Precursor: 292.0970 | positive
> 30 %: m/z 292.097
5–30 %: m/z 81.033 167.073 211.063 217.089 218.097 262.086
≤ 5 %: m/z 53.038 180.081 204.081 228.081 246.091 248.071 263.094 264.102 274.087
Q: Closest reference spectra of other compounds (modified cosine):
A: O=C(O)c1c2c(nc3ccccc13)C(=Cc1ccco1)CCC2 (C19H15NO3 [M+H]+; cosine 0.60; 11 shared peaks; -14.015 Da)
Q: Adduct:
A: [M+H]+
Q: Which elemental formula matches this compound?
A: C18H13NO3
Q: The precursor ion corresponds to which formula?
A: C18H14NO3+
Q: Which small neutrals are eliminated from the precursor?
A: CH2O (formaldehyde) to 262.086
Q: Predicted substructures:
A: carboxylic acid, benzene ring, pyridine, furan
Q: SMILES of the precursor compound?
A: O=C(O)c1c2c(nc3ccccc13)C(=Cc1ccco1)CC2
Q: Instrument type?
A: Orbitrap ID-X
Q: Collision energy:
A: NCE 20/45/60 merged
